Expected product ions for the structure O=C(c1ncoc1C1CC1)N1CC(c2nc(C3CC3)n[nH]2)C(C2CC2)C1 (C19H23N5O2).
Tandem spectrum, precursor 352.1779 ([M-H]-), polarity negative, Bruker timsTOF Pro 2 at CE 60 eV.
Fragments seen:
LARGE (30-100%):
174.104 [C10H12N3-],217.146 [C12H17N4-]
MEDIUM (5-30%):
121.063 [C6H7N3-],121.066 [C8H9O-],134.073 [C7H8N3-],158.071 [C9H8N3-],172.091,188.122
SMALL (0-5%):
146.073 [C8H8N3-],147.082,159.078,160.088 [C9H10N3-],185.086
Ion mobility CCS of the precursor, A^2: 199.8
